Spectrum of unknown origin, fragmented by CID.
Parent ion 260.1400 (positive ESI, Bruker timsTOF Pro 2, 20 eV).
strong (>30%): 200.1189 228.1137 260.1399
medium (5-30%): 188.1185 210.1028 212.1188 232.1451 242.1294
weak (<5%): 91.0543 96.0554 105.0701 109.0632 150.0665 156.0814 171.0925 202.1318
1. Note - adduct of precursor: [M+H]+
2. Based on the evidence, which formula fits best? C14H17N3O2
3. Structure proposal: COCC(=O)Nc1cc(CCc2ccccc2)n[nH]1
